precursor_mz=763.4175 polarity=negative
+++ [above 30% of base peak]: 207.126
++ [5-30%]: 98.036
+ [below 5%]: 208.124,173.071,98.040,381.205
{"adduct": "[2M-H]-", "formula": "C20H26N6O2", "smiles": "Cn1c(C2C(C3CC3)CCN2C(=O)NCc2ccnc(C3CC3)c2)n[nH]c1=O", "instrument": "Bruker timsTOF Pro 2", "collision_energy": "60 eV", "ccs": "270.3"}
